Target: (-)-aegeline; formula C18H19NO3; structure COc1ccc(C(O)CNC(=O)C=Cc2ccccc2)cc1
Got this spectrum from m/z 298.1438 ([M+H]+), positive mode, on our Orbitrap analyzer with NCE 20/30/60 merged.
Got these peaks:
# low abundance (≤ 5 %)
95.0489 135.0442 159.0804
# less abundant (5–30 %)
280.1336
# abundant (> 30 %)
103.0540 131.0489
